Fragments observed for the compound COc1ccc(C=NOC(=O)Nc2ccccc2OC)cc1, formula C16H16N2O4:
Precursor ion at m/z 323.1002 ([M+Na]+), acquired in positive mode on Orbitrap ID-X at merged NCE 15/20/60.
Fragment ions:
145.050 | 100%; 146.057 | 14% <C7H9NNaO+>; 156.042 | 12% <C8H7NNaO+>; 197.992 | 12%; 240.113 | 21%
